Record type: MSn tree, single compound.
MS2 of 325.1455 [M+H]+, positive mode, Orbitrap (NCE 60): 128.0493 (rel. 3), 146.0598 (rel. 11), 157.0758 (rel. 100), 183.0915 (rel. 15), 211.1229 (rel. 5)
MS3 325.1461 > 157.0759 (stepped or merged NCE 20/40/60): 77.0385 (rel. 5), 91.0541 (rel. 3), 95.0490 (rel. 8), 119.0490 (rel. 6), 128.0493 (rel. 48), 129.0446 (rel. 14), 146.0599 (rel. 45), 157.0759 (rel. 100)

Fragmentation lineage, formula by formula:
C18H18FN4O+ -(C8H9FN2O)-> C10H9N2+
Formula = C18H17FN4O
Smiles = C1(Oc2ncc(F)cn2)CCN(c2ccc3ccccc3n2)CC1
